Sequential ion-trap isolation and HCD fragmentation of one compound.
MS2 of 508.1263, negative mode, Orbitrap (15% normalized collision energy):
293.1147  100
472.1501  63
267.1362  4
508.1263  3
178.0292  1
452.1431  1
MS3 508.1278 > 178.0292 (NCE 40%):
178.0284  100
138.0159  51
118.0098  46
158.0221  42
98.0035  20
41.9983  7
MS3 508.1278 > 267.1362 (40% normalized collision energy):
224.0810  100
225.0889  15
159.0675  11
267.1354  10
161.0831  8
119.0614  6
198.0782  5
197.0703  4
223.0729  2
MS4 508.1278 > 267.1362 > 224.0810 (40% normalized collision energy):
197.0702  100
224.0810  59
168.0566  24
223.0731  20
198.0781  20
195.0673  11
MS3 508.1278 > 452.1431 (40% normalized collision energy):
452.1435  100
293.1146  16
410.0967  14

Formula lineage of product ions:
C22H19ClF4N7O- -(C8H4ClF4NO)-> C14H15N6- -(C3H7)-> C11H8N6-
C22H19ClF4N7O- -(ClFH2)-> C22H17F3N7O-
Adduct: [M+Cl]-
Formula: C22H19F4N7O
Smiles: CC(C)n1nc(-c2ccc(NC(=O)Nc3cc(C(F)(F)F)ccc3F)cc2)c2c(N)ncnc21
Name: AD80
